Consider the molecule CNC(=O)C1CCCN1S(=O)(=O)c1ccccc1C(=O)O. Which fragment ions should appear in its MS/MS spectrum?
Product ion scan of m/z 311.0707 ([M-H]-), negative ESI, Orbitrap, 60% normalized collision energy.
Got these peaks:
63.9616 999
64.9694 759
92.0496 179
93.0336 154
98.0601 128
106.0652 426
118.0651 33
127.0865 89
141.0003 646
144.0440 22
156.0111 49
183.0105 120
